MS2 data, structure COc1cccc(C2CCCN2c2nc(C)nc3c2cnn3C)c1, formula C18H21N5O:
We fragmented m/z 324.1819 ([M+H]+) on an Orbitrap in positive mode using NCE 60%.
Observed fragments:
55.0541(6.1)
91.0540(100.0)
105.0697(28.2)
107.0489(28.3)
116.0619(6.2)
119.0489(15.7)
121.0646(37.2)
128.0618(18.8)
129.0696(25.1)
130.0775(9.9)
131.0489(24.4)
131.0853(9.1)
133.0646(8.3)
145.0646(12.1)
146.0724(65.2)
147.0663(35.1)
148.0741(9.5)
161.0959(32.0)
164.0930(8.7)
176.0930(28.9)
